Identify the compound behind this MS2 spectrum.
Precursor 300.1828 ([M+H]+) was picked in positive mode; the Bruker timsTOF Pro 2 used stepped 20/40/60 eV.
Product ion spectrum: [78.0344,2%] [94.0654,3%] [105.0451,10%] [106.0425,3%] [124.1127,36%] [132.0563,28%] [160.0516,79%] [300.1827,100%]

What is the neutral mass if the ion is [M+H]+? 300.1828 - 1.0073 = 299.1755 Da.
Mass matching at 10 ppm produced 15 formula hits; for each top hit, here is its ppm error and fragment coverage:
C13H22FN5O2 -0.8 ppm, 33%
C8H23ClFN9 +2.1 ppm, 51%
C16H21N5O +3.1 ppm, 100%
The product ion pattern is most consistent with C16H21N5O (mass error +3.1 ppm, RDBE 9).
What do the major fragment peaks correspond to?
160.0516 C8H6N3O+, loss of C8H16N2
132.0563 C7H6N3+, loss of C9H16N2O
124.1127 C8H14N+, loss of C8H8N4O
105.0451 C6H5N2+, loss of C10H17N3O
Result: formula C16H21N5O, SMILES C1(NC(=O)c2cnc3n[nH]c(C)c3c2)CN(C2CC2)CC1C
